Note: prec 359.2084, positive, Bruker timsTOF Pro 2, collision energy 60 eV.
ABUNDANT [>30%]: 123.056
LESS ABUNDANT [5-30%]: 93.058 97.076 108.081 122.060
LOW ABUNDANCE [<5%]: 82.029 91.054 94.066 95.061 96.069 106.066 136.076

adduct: [M+H]+
neutral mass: 358.2005
precursor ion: C19H27N4O3+
fragments: 123.056 C6H7N2O+, 122.060 C7H8NO+, 108.081 C7H10N+, 97.076 C5H9N2+, 93.058 C6H7N+
formula: C19H26N4O3
rdbe: 9
groups: amide, benzene ring, pyrazole
smiles: Cc1cc(OCC(N)=O)ccc1NC(=O)c1c(C)nn(C(C)(C)C)c1C
